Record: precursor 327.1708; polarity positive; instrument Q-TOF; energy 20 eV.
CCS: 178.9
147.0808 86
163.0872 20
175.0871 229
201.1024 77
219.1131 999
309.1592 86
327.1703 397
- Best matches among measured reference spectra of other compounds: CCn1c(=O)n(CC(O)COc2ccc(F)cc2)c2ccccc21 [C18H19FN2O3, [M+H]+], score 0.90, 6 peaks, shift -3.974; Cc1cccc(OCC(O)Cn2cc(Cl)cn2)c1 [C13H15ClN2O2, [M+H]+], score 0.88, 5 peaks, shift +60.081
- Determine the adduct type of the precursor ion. [M+H]+
- What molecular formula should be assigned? C19H22N2O3
- What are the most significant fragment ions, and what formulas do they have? 309.1592 C19H21N2O2+; 219.1131 C12H15N2O2+; 201.1024 C12H13N2O+; 175.0871 C10H11N2O+; 147.0808 C10H11O+
- From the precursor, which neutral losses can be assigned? H2O (water) to 309.1592
- Give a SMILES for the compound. CCn1c(=O)n(CC(O)COc2cccc(C)c2)c2ccccc21
